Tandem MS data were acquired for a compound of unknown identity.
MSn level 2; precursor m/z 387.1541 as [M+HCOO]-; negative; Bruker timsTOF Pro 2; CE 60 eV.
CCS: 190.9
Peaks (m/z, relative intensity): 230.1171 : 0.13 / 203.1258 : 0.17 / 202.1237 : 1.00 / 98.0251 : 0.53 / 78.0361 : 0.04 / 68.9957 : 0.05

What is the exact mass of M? 342.1555
What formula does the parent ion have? C18H22F3N2O4-
Dominant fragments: 202.1237 C13H16NO-; 98.0251 C4H4NO2-; 68.9957 CF3-
Label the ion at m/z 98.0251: C4H4NO2-
From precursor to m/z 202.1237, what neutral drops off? C5H6F3NO3
Identify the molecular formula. C17H21F3N2O2
Structure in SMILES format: CC(CCc1ccccc1)NC(=O)C1CC(=O)N(CC(F)(F)F)C1
